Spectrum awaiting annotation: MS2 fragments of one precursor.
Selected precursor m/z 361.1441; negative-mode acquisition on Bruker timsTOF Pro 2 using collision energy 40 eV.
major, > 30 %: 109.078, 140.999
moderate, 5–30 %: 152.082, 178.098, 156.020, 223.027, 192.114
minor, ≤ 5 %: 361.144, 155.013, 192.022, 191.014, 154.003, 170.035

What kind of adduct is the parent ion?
[M-H]-
What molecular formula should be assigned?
C18H23ClN4O2
Output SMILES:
CCc1cc(C(=O)NC2CCN(c3cc(Cl)ccc3OC)C2)n(C)n1
Compound:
N-[1-(5-chloro-2-methoxyphenyl)pyrrolidin-3-yl]-3-ethyl-1-methyl-1H-pyrazole-5-carboxamide
